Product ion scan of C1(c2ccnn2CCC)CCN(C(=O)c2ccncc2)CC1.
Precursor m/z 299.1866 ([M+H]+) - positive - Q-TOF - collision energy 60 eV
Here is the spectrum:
> 135.093; 23 "C8H11N2+"
> 135.056; 25 "C7H7N2O+"
> 121.078; 23 "C7H9N2+"
> 117.059; 22 "C8H7N+"
> 108.045; 22 "C6H6NO+"
> 107.061; 42 "C6H7N2+"
> 106.067; 42 "C7H8N+"
> 106.029; 524 "C6H4NO+"
> 95.061; 161 "C5H7N2+"
> 94.066; 67 "C6H8N+"
> 81.046; 31 "C4H5N2+"
> 80.050; 409 "C5H6N+"
> 78.035; 999 "C5H4N+"
Ion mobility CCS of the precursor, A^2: 182.7
